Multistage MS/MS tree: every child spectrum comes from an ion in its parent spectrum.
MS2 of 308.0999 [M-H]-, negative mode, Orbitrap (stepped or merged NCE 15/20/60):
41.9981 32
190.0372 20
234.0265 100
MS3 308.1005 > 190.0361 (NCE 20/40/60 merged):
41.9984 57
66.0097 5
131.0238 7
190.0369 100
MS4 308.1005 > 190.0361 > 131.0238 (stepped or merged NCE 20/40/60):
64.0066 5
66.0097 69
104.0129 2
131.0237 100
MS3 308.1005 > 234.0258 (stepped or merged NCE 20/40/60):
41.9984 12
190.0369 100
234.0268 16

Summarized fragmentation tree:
C12H14N5O5- -(C5H10O3)-> C7H4N5O2- -(C2H3O2)-> C5HN5-
C12H14N5O5- -(C4H10O)-> C8H4N5O4-
formula: C12H15N5O5
smiles: CC(C)(C)OC(=O)Nc1nc(=O)c2ncn(CC(=O)O)c2[nH]1
